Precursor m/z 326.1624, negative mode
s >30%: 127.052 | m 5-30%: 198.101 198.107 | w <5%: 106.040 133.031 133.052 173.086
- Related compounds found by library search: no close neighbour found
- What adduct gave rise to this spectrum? [M-H]-
- Which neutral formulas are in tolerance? C17H21N5O2 (+0.5 ppm), C14H30FNO2S2 (-1.6 ppm), C16H25NO6 (+4.6 ppm), C12H27FN3O4P (-8.1 ppm), C17H26FNO2S (+8.7 ppm); 28 CHNOPSFCl formulas within 10 ppm
- Empirical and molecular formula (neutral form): C17H21N5O2
- How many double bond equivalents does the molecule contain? 10
- Structural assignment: CCNC(=O)CNC(=O)Nc1c2c(nn1-c1ccccc1)CCC2
- Instrument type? Bruker timsTOF Pro 2
- Energy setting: 40 eV
- CCS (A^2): 182.2
